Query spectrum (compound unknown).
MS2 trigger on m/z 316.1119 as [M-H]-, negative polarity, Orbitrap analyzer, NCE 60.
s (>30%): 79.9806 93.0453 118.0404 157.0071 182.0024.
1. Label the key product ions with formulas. 157.0071 C5H5N2O2S-; 93.0453 C5H5N2-; 79.9806 H2NO2S-
2. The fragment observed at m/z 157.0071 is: C5H5N2O2S-
3. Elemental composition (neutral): C16H19N3O2S
4. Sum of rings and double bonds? 9
5. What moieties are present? sulfonamide; benzene ring; pyridine
6. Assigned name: 2-{[(1-phenylcyclobutyl)methyl]amino}pyridine-3-sulfonamide
7. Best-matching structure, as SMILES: NS(=O)(=O)c1cccnc1NCC1(c2ccccc2)CCC1
